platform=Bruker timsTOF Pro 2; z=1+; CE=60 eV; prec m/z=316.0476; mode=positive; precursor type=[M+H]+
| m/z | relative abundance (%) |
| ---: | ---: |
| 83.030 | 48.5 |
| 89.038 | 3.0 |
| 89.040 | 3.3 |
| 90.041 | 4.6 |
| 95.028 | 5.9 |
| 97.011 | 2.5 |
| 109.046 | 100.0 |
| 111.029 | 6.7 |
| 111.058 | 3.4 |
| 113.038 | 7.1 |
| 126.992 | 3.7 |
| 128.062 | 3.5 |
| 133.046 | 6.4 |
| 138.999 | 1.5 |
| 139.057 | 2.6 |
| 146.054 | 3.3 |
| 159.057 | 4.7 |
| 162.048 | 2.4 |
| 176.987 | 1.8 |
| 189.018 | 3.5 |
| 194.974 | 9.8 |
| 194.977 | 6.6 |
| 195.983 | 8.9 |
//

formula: C13H14FNO3S2
diagnostic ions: 109.046 = fluorobenzyl
smiles: COc1ccc(F)cc1CN(C)S(=O)(=O)c1cccs1
